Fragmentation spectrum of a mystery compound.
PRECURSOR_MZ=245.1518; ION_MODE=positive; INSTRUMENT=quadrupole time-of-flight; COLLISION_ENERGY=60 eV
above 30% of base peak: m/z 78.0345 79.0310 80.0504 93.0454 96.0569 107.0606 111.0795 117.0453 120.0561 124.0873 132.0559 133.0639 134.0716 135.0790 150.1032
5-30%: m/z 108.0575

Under [M+H]+, neutral M equals 245.1518 - 1.0073 = 244.1445 Da.
10 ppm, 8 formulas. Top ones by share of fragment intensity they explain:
C9H17FN6O -1.1 ppm, 71%
C12H16N6 +3.6 ppm, 86%
C6H18F2N6O2 -5.8 ppm, 33%
Most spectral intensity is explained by C12H16N6; it sits at +3.6 ppm with RDBE 8.
Observed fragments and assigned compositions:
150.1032 C8H12N3+, loss of C4H5N3
135.0790 C7H9N3+, loss of C5H8N3
134.0716 C7H8N3+, loss of C5H9N3
133.0639 C7H7N3+, loss of C5H10N3
120.0561 C6H6N3+, loss of C6H11N3
107.0606 C6H7N2+, loss of C6H10N4
79.0310 C4H3N2+, loss of C8H14N4
Top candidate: N-{2-ethyl-5H,6H,7H,8H-[1,2,4]triazolo[1,5-a]pyridin-6-yl}pyrazin-2-amine, C12H16N6, SMILES CCc1nc2n(n1)CC(Nc1cnccn1)CC2
